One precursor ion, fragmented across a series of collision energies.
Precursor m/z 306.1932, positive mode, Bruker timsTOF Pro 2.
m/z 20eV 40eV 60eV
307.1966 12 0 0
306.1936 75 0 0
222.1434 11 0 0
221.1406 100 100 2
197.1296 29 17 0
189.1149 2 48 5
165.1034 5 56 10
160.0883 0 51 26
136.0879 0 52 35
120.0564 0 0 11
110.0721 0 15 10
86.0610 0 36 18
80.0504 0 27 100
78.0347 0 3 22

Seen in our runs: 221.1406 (C11H17N4O+) tops the low-energy scan, 80.0504 (C5H6N+) tops the high-energy scan.
Adduct	[M+H]+
Fragments	221.1406 C11H17N4O+, 197.1296 C10H17N2O2+, 189.1149 C10H13N4+, 165.1034 C9H13N2O+, 160.0883 C9H10N3+, 136.0879 C7H10N3+, 120.0564 C6H6N3+, 110.0721 C5H8N3+
Formula	C15H23N5O2
Smiles	COC1CC(c2nc(C3CC3)n[nH]2)N(CC(=O)N2CCC2)C1
